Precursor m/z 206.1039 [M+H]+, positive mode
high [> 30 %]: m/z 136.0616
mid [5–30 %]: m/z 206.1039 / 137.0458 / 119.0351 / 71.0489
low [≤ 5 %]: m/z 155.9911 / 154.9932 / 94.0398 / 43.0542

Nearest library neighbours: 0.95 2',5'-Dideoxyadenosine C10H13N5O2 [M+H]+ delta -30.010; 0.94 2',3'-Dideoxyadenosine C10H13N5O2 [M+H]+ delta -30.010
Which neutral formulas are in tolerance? C9H11N5O (+1.3 ppm), C9H19NS2 (+3.6 ppm), C6H12FN5O2 (-4.3 ppm)
What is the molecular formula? C9H11N5O
What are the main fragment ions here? 136.0616 C5H6N5+, 119.0351 C5H3N4+, 71.0489 C4H7O+
Molecule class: Imidazopyrimidines / Purines and purine derivatives
Proposed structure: Nc1ncnc2c1ncn2C1CCCO1
MS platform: Orbitrap ID-X
Energy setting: merged NCE 15/20/60
